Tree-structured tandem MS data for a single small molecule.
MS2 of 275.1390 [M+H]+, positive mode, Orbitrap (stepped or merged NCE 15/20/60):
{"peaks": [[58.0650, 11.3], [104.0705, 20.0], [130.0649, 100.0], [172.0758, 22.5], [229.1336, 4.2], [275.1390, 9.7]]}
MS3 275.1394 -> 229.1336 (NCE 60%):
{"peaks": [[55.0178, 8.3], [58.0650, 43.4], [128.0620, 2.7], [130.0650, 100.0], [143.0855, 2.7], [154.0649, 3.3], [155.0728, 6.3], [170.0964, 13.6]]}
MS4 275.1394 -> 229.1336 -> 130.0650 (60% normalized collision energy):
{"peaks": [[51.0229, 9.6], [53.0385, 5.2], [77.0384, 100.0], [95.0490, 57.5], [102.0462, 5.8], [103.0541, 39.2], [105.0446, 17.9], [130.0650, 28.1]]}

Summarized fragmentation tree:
C15H19N2O3+ -(CH2O2)-> C14H17N2O+ -(C5H9NO)-> C9H8N+
{"formula": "C15H18N2O3", "smiles": "CCC(NC(=O)CCc1c[nH]c2ccccc12)C(=O)O", "name": "2-{[3-(1H-indol-3-yl)propanoyl]amino}butanoic acid"}
